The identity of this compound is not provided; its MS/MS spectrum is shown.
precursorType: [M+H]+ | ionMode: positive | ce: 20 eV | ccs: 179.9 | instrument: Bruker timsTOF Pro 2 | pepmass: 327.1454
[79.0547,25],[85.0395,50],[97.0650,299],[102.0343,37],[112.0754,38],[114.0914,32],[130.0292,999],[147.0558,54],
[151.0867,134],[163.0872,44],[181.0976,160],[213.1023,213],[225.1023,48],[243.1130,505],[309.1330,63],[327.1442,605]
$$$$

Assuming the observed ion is [M+H]+, M is 327.1454 - 1.0073 = 326.1381 Da.
10 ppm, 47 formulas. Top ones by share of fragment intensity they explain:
C17H18N4O3 +0.7 ppm, 100%
C10H18N10OS -1.4 ppm, 100%
C13H14N10O +8.9 ppm, 100%
Tie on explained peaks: C17H18N4O3 vs C13H14N10O. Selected C17H18N4O3 at +0.7 ppm, RDBE 11.
Here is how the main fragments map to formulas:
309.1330 C17H17N4O2+, loss of water (H2O)
243.1130 C14H15N2O2+, loss of C3H4N2O
213.1023 C13H13N2O+, loss of C4H6N2O2
181.0976 C9H13N2O2+, loss of C8H6N2O
151.0867 C8H11N2O+, loss of C9H8N2O2
147.0558 C8H7N2O+, loss of C9H12N2O2
130.0292 C8H4NO+, loss of C9H15N3O2
97.0650 C6H9O+, loss of C11H10N4O2
85.0395 C3H5N2O+, loss of C14H14N2O2
Which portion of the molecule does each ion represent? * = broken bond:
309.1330 *CCC(CC*)C(NC(=O)c1cccc(C#N)c1)c1nc(C)no1
243.1130 *C(NC(=O)c1cccc(C#N)c1)C1CCOCC1
181.0976 *C(c1nc(C)no1)C1CCOCC1
147.0558 *NC(=O)c1cccc(C#N)c1
Pretty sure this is c1ccc(C#N)cc1C(=O)NC(c1nc(C)no1)C1CCOCC1 - formula checks out as C17H18N4O3.
